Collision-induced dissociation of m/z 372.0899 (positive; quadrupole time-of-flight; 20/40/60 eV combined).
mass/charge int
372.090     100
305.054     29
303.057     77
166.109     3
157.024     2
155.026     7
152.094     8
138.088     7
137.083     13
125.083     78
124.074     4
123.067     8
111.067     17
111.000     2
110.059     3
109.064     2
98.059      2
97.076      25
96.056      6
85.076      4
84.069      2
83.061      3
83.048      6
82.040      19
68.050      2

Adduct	[M+H]+
Formula	C14H18ClN5O3S
Fragments	303.057 C12H16ClN2O3S+, 125.083 C5H9N4+, 111.067 C4H7N4+, 97.076 C5H9N2+, 82.040 C3H4N3+
Smiles	COc1ccc(Cl)cc1S(=O)(=O)N1CCN(Cc2nc[nH]n2)CC1
Name	1-(5-chloro-2-methoxybenzenesulfonyl)-4-[(1H-1,2,4-triazol-3-yl)methyl]piperazine
